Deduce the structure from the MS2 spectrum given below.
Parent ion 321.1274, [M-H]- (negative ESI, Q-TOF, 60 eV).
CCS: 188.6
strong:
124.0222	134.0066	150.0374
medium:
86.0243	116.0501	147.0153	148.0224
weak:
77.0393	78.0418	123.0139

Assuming [M-H]-, what neutral mass results? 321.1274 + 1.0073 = 322.1347 Da.
My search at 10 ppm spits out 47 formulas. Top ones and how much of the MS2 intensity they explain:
C16H22N2O3S -1.4 ppm, 100%
C10H23N6O2PS +1.8 ppm, 100%
C9H19FN8O2S +3.4 ppm, 100%
C11H17F3N6O2 -5.7 ppm, 100%
Fragment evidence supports C16H22N2O3S and C11H17F3N6O2 equally; accepted formula C16H22N2O3S at -1.4 ppm with RDBE 7.
Which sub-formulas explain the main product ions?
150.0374 C8H8NS-, loss of C8H13NO3
148.0224 C8H6NS-, loss of C8H15NO3
147.0153 C8H5NS-, loss of C8H16NO3
134.0066 C7H4NS-, loss of C9H17NO3
124.0222 C6H6NS-, loss of C10H15NO3
116.0501 C8H6N-, loss of C8H15NO3S
86.0243 C3H4NO2-, loss of C13H17NOS
In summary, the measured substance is CCC(C)N(CC(=O)O)CC(=O)N1CCSc2ccccc21, of composition C16H22N2O3S.
